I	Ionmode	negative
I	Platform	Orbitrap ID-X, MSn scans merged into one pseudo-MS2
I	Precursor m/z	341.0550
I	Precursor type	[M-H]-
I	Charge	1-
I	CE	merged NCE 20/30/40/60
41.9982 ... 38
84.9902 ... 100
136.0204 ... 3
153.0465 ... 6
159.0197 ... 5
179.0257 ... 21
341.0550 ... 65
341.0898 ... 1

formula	C15H10F4N2O3
smiles	c1cccc(C(=O)Nc2ccc(F)c(C(N)=O)c2)c1OC(F)(F)F
name	2-fluoro-5-[2-(trifluoromethoxy)benzamido]benzamide
